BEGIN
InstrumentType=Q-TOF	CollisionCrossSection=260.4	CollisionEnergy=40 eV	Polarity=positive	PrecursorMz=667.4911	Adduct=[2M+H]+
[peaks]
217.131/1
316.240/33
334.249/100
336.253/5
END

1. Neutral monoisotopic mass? 333.2416
2. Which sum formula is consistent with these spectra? C19H31N3O2
3. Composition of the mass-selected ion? C38H63N6O4+
4. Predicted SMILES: CC(C)C(C)(O)CNC(=O)c1cccc(CN2CCN(C)CC2)c1
5. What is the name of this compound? N-(2-hydroxy-2,3-dimethylbutyl)-3-[(4-methylpiperazin-1-yl)methyl]benzamide
